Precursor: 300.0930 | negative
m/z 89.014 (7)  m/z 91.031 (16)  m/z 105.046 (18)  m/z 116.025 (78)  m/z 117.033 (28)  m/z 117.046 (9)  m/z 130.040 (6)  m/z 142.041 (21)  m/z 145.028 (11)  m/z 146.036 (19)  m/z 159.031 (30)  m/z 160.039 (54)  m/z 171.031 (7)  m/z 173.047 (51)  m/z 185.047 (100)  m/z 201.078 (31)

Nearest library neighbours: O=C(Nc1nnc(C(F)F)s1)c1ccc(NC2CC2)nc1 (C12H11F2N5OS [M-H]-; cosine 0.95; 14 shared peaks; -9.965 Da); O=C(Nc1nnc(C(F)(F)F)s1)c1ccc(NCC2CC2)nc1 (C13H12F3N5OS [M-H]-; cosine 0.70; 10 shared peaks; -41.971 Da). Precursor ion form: [M-H]-. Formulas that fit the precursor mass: C8H14F3N5O4 (+1.6 ppm), C14H15N5OS (+1.8 ppm), C15H16N3O2P (+7.5 ppm), C8H15ClF3N7 (-8.9 ppm), C14H12FN5O2 (+9.2 ppm); 37 CHNOPSFCl formulas within 10 ppm. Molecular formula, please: C14H15N5OS. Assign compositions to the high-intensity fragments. 146.036 C7H4N3O-; 145.028 C7H3N3O-; 142.041 C8H4N3-; 117.046 C7H5N2-; 116.025 C6H2N3-; 105.046 C6H5N2-; 91.031 C5H3N2-; 89.014 C5HN2-. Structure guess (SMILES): O=C(Nc1nnc(C2CC2)s1)c1ccc(NC2CC2)nc1. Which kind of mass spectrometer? Bruker timsTOF Pro 2. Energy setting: 60 eV. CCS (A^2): 179.2.
